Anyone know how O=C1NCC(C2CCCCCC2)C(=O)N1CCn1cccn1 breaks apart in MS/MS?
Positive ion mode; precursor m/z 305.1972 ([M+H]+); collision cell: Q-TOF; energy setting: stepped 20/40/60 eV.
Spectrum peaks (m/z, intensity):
    [237.161,1000] [C13H21N2O2+]
    [305.198,309] [C16H25N4O2+]
    [81.071,209] [C6H9+]
    [151.112,79] [C10H15O+]
    [109.102,79] [C8H13+]
    [79.055,47] [C6H7+]
    [141.066,45] [C6H9N2O2+]
    [98.061,43] [C5H8NO+]
    [123.118,29] [C9H15+]
    [67.055,24] [C5H7+]
    [99.056,22] [C4H7N2O+]
